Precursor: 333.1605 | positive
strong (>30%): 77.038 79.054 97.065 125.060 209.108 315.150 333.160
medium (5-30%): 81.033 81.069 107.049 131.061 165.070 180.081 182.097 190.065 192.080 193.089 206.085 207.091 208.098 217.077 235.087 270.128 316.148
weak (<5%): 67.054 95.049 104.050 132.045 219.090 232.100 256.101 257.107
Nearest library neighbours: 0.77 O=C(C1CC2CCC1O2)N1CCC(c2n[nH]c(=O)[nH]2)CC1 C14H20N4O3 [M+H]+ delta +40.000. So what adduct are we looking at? [M+H]+. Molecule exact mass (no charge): 332.1525. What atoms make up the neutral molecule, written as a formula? C21H20N2O2. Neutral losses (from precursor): H2O (water) to 315.150. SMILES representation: O=C(Nc1c(-c2ccccc2)[nH]c2ccccc12)C1CC2CCC1O2. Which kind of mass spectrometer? Bruker timsTOF Pro 2. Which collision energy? stepped 20/40/60 eV. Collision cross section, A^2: 179.3.
